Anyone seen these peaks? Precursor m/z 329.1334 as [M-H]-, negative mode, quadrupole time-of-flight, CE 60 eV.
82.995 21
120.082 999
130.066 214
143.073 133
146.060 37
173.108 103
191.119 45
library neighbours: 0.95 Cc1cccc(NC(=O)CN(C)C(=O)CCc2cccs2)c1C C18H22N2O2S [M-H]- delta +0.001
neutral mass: 330.1402
formula: C18H22N2O2S
precursor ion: C18H21N2O2S-
rdbe: 9
name: N-{[(2,6-dimethylphenyl)carbamoyl]methyl}-N-methyl-3-(thiophen-2-yl)propanamide
smiles: Cc1cccc(C)c1NC(=O)CN(C)C(=O)CCc1cccs1
